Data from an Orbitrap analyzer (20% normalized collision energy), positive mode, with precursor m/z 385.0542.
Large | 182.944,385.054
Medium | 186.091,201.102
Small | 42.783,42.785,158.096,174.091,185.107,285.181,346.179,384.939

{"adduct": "[M+H]+", "neutral_mass": "384.0473", "formula": "C19H17BrN2O2", "groups": "amide; lactam; benzene ring; pyrrolidine; aryl bromide", "smiles": "CN1C(=O)C2(CCN(C(=O)c3cccc(Br)c3)C2)c2ccccc21"}
